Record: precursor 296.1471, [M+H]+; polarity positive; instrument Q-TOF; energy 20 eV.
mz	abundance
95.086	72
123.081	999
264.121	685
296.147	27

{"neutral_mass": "295.1395", "candidate_formulas": "C13H20F3NO3 (+1.0 ppm), C9H22N5O4P (-3.8 ppm), C16H19F2NO2 (+4.9 ppm), C15H21NO5 (-7.3 ppm), C11H17F4N5 (-7.4 ppm); 21 CHNOPSFCl formulas within 10 ppm", "formula": "C13H20F3NO3", "smiles": "COC(=O)C1CCCCCC1NC(=O)CCC(F)(F)F"}
